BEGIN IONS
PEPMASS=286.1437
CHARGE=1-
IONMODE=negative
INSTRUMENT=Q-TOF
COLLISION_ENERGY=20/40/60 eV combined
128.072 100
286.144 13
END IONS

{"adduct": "[M-H]-", "candidate_formulas": "C15H23F2NS (-3.3 ppm), C17H21NO3 (-4.1 ppm), C8H23FN5O3P (-4.5 ppm), C10H21N7OS (-6.5 ppm), C12H21N3O5 (+9.9 ppm); 19 CHNOPSFCl formulas within 10 ppm", "formula": "C17H21NO3", "rdbe": "8", "name": "1-[2-(2,3-dihydro-1H-inden-5-yl)acetamido]cyclopentane-1-carboxylic acid", "smiles": "O=C(Cc1ccc2c(c1)CCC2)NC1(C(=O)O)CCCC1"}
